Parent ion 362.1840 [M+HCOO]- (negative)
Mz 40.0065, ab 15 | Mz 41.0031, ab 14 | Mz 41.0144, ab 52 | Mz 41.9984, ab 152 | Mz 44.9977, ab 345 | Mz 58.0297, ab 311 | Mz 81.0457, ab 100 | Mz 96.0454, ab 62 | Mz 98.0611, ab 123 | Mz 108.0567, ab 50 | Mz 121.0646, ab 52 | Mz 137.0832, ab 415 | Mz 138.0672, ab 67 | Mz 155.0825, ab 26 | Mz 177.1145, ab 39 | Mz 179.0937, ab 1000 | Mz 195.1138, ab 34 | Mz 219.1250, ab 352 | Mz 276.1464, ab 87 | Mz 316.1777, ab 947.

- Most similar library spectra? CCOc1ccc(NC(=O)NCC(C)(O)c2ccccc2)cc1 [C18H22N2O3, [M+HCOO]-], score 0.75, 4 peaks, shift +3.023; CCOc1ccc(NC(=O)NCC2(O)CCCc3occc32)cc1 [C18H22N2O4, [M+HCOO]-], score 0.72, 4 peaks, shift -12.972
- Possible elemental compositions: C11H26F3N5S (-1.0 ppm), C8H25ClFN9O (+1.1 ppm), C16H23N5O2 (+2.0 ppm), C16H31NOS2 (+3.4 ppm); 9 CHNOPSFCl formulas within 5 ppm
- Suggest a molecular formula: C16H23N5O2
- Report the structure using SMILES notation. C1CC(=O)NC(CC(=O)NCc2nnc(C3CC3)n2C2CC2)C1
- MS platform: Orbitrap ID-X, MSn scans merged into one pseudo-MS2
- Collision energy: merged NCE 15/20/40/60
